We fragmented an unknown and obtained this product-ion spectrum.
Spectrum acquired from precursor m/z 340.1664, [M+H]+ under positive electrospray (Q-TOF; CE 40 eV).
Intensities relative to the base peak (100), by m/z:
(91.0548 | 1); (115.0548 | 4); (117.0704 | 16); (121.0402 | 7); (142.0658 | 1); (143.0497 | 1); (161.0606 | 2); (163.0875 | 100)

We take [M+H]+, so the intact neutral weighs 340.1664 - 1.0073 = 339.1591 Da.
Of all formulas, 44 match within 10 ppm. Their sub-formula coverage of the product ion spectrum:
C16H22FN3O4 -0.9 ppm, 100%
C19H21N3O3 +2.5 ppm, 100%
C13H22N7O2P +5.5 ppm, 100%
C12H18FN9O2 +7.0 ppm, 100%
Parsimony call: C19H21N3O3 (+2.5 ppm, RDBE 11) beats C16H22FN3O4, which covers the fragments equally but needs more heteroatom kinds.
Assigned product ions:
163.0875 C9H11N2O+, loss of C10H11NO2
121.0402 C6H5N2O+, loss of C13H17NO2
117.0704 C9H9+, loss of C10H13N3O3
115.0548 C9H7+, loss of C10H15N3O3
For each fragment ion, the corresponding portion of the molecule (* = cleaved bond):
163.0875 *C(=O)c1cnn2c1CC(C)CC2
In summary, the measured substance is CC1CCn2ncc(C(=O)N3CCc4c(cccc4C(=O)O)C3)c2C1, of composition C19H21N3O3.
